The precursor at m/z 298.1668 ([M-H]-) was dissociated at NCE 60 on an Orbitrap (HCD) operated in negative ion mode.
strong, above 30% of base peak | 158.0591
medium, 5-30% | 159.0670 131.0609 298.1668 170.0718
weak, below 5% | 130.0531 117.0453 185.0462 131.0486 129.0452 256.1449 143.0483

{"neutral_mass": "299.1746", "precursor_ion": "C16H20N5O-", "fragments": "256.1449 C15H18N3O-, 185.0462 C9H5N4O-, 159.0670 C8H7N4-, 158.0591 C8H6N4-, 129.0452 C8H5N2-", "formula": "C16H21N5O", "rdbe": "9", "groups": "amide, secondary amine, benzene ring, piperidine", "smiles": "O=C(CCC1CCNCC1)Nc1ccc(-c2ncn[nH]2)cc1"}
